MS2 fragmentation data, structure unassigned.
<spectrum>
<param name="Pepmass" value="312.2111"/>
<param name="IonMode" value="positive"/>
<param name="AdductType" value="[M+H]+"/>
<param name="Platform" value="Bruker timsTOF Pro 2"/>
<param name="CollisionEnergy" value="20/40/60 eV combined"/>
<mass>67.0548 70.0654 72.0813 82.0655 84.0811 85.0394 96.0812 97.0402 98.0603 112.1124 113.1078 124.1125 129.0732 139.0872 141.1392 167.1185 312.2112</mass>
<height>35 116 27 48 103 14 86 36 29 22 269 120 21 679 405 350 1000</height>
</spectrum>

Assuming [M+H]+, what neutral mass results? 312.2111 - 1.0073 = 311.2038 Da.
Mass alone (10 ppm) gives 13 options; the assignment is C16H29N3OS, error +2.2 ppm, RDBE 4.
The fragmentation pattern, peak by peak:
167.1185 C9H15N2O+, loss of C7H15NS
141.1392 C8H17N2+, loss of C8H13NOS
139.0872 C7H11N2O+, loss of C9H19NS
124.1125 C8H14N+, loss of C8H16N2OS
113.1078 C6H13N2+, loss of C10H17NOS
Substructures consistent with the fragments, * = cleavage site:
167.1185 *C(=O)N1CCC(N2CCCC2)C1
141.1392 *N1CCC(N2CCCC2)C1
124.1125 *CCC(C*)N1CCCC1
The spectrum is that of N-[3-(ethylsulfanyl)cyclopentyl]-[1,3'-bipyrrolidine]-1'-carboxamide, C16H29N3OS, SMILES CCSC1CCC(NC(=O)N2CCC(N3CCCC3)C2)C1.
